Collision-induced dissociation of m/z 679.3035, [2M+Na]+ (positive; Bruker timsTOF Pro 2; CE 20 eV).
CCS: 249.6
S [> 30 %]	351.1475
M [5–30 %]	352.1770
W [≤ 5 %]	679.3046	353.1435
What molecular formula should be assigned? C14H24N4O3S
